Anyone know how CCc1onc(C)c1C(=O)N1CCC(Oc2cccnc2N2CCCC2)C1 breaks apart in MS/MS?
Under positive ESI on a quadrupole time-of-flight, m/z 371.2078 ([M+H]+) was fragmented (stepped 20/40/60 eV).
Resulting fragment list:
strong (>30%): 165.1026 371.2084
medium (5-30%): 82.0289 123.0557 138.0552 163.0870 207.1134
weak (<5%): 111.0559
